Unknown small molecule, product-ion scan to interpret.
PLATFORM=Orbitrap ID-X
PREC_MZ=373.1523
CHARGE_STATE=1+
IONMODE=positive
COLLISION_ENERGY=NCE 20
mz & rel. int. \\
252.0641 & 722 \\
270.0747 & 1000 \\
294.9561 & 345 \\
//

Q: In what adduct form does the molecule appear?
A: [M+Na]+
Q: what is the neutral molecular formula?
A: C21H22N2O3
Q: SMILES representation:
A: CCc1cccc2c1c(O)c(C(=O)N(CC)c1ccccc1)c(=O)n2C
Q: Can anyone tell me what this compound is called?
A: Paquinimod
